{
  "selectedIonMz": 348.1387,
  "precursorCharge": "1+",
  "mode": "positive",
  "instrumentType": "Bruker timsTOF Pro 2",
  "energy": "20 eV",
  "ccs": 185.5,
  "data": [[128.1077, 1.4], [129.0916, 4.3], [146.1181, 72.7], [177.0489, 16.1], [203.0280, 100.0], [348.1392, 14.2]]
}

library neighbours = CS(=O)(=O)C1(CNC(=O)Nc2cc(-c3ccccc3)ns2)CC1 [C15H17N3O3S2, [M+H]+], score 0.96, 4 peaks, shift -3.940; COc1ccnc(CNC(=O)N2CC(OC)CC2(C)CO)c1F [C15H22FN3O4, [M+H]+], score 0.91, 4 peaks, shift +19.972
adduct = [M+H]+
formula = C17H21N3O3S
precursor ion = C17H22N3O3S+
fragments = 203.0280 C10H7N2OS+, 177.0489 C9H9N2S+, 146.1181 C7H16NO2+, 129.0916 C7H13O2+
groups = alcohol, urea, benzene ring, thiazole
smiles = N(C(=O)NCC1(CO)CCOCC1)c1nc(-c2ccccc2)cs1
